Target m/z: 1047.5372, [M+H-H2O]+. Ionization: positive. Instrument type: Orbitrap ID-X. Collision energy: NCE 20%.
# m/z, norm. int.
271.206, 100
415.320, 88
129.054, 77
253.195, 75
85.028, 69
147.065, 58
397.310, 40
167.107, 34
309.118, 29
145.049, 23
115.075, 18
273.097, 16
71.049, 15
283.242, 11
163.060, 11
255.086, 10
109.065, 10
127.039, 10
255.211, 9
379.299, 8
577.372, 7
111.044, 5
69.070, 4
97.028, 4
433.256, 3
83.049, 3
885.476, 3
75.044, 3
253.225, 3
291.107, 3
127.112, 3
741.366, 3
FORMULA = C51H84O23
FRAGMENTS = 273.097 C12H17O7+; 147.065 C6H11O4+; 145.049 C6H9O4+; 129.054 C6H9O3+; 85.028 C4H5O2+
DIAGNOSTIC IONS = 69.070 = prenyl cation
CLASS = Lipids and lipid-like molecules / Steroids and steroid derivatives
NP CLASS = Terpenoids / Steroids
SMILES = C1CC2C(CC=C3CC(OC4OC(CO)C(O)C(OC5OC(CO)C(O)C(O)C5O)C4OC4OC(C)C(O)C(O)C4O)CCC32C)C2CC3OC(O)(CCC(C)COC4OC(CO)C(O)C(O)C4O)C(C)C3C12C
NAME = Protogracillin
MAIN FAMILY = Dioscoreaceae
